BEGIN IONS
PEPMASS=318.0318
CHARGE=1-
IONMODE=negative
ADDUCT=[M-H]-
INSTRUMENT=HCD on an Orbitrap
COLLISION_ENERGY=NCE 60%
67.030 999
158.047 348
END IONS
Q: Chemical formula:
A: C14H11Cl2N5
Q: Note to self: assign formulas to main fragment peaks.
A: 158.047 C7H4N5-, 67.030 C3H3N2-
Q: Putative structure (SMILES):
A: Clc1ccc(CNc2cc(-n3ccnc3)ncn2)c(Cl)c1
Q: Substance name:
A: N-[(2,4-dichlorophenyl)methyl]-6-(1H-imidazol-1-yl)pyrimidin-4-amine
